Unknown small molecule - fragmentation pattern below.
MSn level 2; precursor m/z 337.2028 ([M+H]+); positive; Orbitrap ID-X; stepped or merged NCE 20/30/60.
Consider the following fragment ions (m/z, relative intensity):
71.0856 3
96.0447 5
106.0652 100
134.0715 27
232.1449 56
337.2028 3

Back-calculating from [M+H]+, 337.2028 - 1.0073 yields a neutral mass of 336.1955 Da.
Candidate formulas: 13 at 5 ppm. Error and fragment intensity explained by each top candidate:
C20H24N4O +1.5 ppm, 100%
C17H25FN4O2 -1.9 ppm, 100%
C10H22F2N10O +2.7 ppm, 86%
C18H29N2O2P -3.4 ppm, 56%
C19H29ClN2O -3.9 ppm, 56%
Result: C20H24N4O (+1.5 ppm, RDBE 11). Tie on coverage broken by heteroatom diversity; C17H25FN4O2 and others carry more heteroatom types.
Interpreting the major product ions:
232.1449 C13H18N3O+, loss of C7H7N
134.0715 C7H8N3+, loss of C13H17NO
106.0652 C7H8N+, loss of C13H17N3O
96.0447 C5H6NO+, loss of C15H19N3
Assigned: 2-ethyl-N-{1-[2-(pyridin-2-yl)ethyl]-1H-1,3-benzodiazol-2-yl}butanamide / C20H24N4O / CCC(CC)C(=O)Nc1nc2ccccc2n1CCc1ccccn1
